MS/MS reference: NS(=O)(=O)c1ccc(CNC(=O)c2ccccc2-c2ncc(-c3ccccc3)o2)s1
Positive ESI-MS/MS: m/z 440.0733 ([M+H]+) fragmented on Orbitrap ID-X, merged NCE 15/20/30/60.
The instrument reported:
64.0307 ... 0.02
95.0490 ... 0.04
104.0255 ... 0.26
105.0334 ... 0.46
112.0214 ... 0.04
165.0699 ... 0.06
193.0648 ... 0.08
220.0759 ... 0.04
221.0598 ... 0.08
248.0707 ... 1.00
440.0737 ... 0.10
